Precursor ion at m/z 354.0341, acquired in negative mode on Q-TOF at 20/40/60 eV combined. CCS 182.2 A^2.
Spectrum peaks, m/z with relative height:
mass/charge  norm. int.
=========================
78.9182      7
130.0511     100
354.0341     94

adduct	[M-H]-
formula	C15H18BrNO4
precursor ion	C15H17BrNO4-
smiles	CC(CC(=O)N1CCOC(C(=O)O)C1)c1ccccc1Br
